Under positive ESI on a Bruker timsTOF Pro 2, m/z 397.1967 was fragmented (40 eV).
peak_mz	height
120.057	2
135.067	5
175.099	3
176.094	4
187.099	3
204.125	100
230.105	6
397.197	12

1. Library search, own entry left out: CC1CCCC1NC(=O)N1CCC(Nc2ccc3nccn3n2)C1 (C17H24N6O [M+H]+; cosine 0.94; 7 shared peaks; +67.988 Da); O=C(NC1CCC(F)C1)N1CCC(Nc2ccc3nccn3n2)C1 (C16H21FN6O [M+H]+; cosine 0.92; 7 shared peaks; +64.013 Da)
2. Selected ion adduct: [M+H]+
3. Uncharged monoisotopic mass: 396.1885
4. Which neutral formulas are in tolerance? C18H23F3N6O (+2.2 ppm), C20H32ClF3S (+7.3 ppm), C25H29FOS (-7.3 ppm), C11H29N10O2PS (-9.9 ppm); 89 CHNOPSFCl formulas within 10 ppm
5. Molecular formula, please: C18H23F3N6O
6. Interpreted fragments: 230.105 C11H12N5O+
7. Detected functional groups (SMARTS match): urea; pyrrolidine; imidazole; trifluoromethyl
8. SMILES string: O=C(NC(C1CCCC1)C(F)(F)F)N1CCC(Nc2ccc3nccn3n2)C1
